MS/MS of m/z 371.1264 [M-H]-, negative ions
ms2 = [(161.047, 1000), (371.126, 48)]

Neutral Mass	372.1335
Formula	C20H16N6O2
Fragments	161.047 C7H5N4O-
Name	N7-[2-methyl-5-(pyridin-4-yl)phenyl]pyrazolo[1,5-a]pyrimidine-3,7-dicarboxamide
Smiles	Cc1ccc(-c2ccncc2)cc1NC(=O)c1ccnc2c(C(N)=O)cnn12
Instrument	Bruker timsTOF Pro 2
Collision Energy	20 eV
Ccs	196.0
